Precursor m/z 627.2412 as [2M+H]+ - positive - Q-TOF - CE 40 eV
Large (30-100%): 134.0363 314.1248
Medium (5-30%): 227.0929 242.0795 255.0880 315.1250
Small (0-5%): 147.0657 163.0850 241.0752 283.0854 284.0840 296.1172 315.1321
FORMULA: C15H15N5O3
PRECURSOR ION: C30H31N10O6+
SMILES: CNC(=O)COc1ccc(NC(=O)c2ccn(CC#N)n2)cc1
